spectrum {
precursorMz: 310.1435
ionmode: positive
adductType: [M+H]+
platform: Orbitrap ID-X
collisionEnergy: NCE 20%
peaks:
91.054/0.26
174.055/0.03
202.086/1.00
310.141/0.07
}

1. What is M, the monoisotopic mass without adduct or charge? 309.1365
2. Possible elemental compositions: C11H20F5NO3 (-0.4 ppm), C19H19NO3 (-0.9 ppm), C14H28ClNS2 (+3.4 ppm), C13H25Cl2N3O (-4.0 ppm); 18 CHNOPSFCl formulas within 5 ppm
3. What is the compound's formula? C19H19NO3
4. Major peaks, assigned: 202.086 C12H12NO2+, 91.054 C7H7+
5. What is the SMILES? O=c1c(CCCOCc2ccccc2)c(O)[nH]c2ccccc12
